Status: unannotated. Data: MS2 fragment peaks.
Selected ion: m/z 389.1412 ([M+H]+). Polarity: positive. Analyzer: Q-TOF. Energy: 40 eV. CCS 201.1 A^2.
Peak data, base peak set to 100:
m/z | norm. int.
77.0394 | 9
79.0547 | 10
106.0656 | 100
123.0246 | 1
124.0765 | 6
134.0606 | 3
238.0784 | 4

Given [M+H]+, one obtains M = 389.1412 - 1.0073 = 388.1339 Da.
131 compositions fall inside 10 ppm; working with C22H17FN4O2 (+1.0 ppm; RDBE 16).
Assigned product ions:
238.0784 C14H9FN3+, loss of C8H9NO2
106.0656 C7H8N+, loss of C15H10FN3O2
79.0547 C6H7+, loss of C16H11FN4O2
Suggested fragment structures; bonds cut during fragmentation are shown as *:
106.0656 *c1ccc(C)c(C)n1
Formula C22H17FN4O2 - structure c1cc(NC(=O)c2ccccc2F)cc(-c2noc(-c3ccc(C)c(C)n3)n2)c1.
